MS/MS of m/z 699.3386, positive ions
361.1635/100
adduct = [2M+Na]+
formula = C19H22N4O2
instrument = Bruker timsTOF Pro 2
collision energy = 20/40/60 eV combined
ccs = 250.2
